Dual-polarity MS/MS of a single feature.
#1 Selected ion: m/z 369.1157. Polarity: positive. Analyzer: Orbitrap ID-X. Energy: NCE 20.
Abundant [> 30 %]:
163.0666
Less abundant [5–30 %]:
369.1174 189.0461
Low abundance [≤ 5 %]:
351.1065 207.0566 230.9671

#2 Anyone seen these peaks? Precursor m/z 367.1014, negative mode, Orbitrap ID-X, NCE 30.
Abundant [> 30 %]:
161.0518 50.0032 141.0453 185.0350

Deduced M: 368.1084 from 369.1157 as [M+H]+, 368.1087 from 367.1014 as [M-H]-.
Question: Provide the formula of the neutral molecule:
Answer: C19H14F2N4O2
Question: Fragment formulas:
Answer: from the [M-H]- precursor, 185.0350 C10H5N2O2-; 161.0518 C9H6FN2-; 141.0453 C9H5N2-; 50.0032 C3N-
Question: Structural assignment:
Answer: C=CC(=O)Nc1cc(NC(=O)c2cnn(-c3ccccc3F)c2)ccc1F
